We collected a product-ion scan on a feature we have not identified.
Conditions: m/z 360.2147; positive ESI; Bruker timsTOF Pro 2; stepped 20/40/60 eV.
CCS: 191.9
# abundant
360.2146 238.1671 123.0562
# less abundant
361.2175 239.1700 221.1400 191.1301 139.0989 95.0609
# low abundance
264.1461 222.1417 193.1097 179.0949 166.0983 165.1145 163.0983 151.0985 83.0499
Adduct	[M+H]+
Formula	C17H25N7O2
Smiles	Cc1nccn1CC(=O)NC1CCOCC1Nc1cc(N(C)C)ncn1
